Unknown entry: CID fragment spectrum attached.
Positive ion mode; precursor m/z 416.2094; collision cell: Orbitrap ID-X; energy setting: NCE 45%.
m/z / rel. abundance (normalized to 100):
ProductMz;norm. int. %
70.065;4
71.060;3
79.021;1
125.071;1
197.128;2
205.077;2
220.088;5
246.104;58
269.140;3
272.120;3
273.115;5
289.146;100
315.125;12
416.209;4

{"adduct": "[M+H]+", "formula": "C21H26FN5O3", "smiles": "COc1ccc(-c2ncnc(N3CCN(C(=O)NC4CCOCC4)CC3)c2F)cc1"}
